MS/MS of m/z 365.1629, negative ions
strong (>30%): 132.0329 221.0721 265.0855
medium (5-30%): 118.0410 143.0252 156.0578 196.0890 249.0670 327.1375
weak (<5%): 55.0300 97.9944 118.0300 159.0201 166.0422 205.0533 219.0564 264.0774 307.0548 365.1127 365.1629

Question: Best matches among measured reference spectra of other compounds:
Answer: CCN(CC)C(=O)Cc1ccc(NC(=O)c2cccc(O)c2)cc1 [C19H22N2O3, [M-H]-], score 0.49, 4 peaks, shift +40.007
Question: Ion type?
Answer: [M-H]-
Question: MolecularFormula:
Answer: C20H22N4O3
Question: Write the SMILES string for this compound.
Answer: N(Cc1ccccc1)C(=O)Nc1ccc2onc(CN3CCOCC3)c2c1
Question: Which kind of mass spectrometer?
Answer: Orbitrap ID-X, MSn scans merged into one pseudo-MS2
Question: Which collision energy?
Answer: stepped or merged NCE 15/20/40/60
